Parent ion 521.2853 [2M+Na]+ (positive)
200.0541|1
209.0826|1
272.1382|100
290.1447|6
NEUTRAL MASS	249.1477
FORMULA	C13H19N3O2
INSTRUMENT	Bruker timsTOF Pro 2
COLLISION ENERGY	20/40 eV combined
CCS	285.0
